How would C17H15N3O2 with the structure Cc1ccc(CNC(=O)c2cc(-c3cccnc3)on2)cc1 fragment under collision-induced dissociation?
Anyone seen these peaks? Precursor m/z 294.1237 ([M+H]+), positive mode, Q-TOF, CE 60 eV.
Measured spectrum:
Ion m/z & abundance \\
68.014 & 3 \\
77.039 & 22 \\
78.035 & 30 \\
79.042 & 100 \\
80.050 & 72 \\
92.050 & 32 \\
102.034 & 32 \\
103.030 & 7 \\
103.054 & 6 \\
104.050 & 9 \\
105.046 & 28 \\
105.071 & 38 \\
106.029 & 14 \\
118.053 & 18 \\
119.062 & 20 \\
120.045 & 4 \\
129.046 & 41 \\
130.030 & 6 \\
147.056 & 53 \\
